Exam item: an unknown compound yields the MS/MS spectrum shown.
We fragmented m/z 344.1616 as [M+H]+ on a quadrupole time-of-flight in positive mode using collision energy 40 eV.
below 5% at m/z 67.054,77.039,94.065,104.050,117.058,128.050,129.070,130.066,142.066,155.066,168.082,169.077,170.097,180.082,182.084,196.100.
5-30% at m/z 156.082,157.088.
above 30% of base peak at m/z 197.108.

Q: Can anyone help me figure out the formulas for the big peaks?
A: 197.108 C13H13N2+; 169.077 C11H9N2+
Q: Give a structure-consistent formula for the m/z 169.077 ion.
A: C11H9N2+
Q: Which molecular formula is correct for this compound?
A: C18H21N3O4
Q: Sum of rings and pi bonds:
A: 10
Q: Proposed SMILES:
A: COC(=O)N(C)CC(=O)OCc1nn(-c2ccccc2)c2c1CCC2
Q: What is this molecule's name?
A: {1-phenyl-1H,4H,5H,6H-cyclopenta[c]pyrazol-3-yl}methyl 2-[(methoxycarbonyl)(methyl)amino]acetate
